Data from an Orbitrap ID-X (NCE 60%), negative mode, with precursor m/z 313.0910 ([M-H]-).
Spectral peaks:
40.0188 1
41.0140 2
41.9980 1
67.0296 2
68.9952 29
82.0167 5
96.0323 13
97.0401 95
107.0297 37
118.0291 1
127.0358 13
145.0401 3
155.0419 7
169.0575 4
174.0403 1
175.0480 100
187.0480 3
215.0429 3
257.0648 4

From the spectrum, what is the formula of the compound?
C13H13F3N4O2
Structure, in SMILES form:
Cc1cc(NC(=O)Cn2nc(C(F)(F)F)cc2C2CC2)no1
Name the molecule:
2-[5-cyclopropyl-3-(trifluoromethyl)-1H-pyrazol-1-yl]-N-(5-methyl-3-isoxazolyl)acetamide
